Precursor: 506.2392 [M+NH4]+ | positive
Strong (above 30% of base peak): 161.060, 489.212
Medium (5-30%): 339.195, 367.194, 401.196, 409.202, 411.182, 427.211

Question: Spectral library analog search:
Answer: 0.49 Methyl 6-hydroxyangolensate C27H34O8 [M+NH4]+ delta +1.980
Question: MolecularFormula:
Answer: C26H32O9
Question: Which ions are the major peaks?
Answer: 489.212 C26H33O9+; 427.211 C25H31O6+; 411.182 C24H27O6+; 409.202 C25H29O5+; 161.060 C10H9O2+
Question: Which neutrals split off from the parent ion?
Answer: H3N (ammonia from the adduct) to 489.212
Question: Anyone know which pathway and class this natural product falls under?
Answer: Terpenoids / Triterpenoids / Limonoids
Question: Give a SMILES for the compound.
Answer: CC1(C)OC(=O)CC(O)C2(C)C1CC(=O)C1(C)C2C(O)CC2(C)C(c3ccoc3)OC(=O)C3OC321
Question: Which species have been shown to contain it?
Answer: Clausena excavata
Question: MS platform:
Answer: Orbitrap ID-X
Question: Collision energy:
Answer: NCE 15%
